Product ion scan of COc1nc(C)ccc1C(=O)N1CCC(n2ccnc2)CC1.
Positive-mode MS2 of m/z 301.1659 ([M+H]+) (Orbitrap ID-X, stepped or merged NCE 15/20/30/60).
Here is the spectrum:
+++, above 30% of base peak: 150.055 301.166. ++, 5-30%: 69.045 92.049 94.065 110.060 138.055 168.066 233.129. +, below 5%: 56.050 65.039 120.044 122.060.
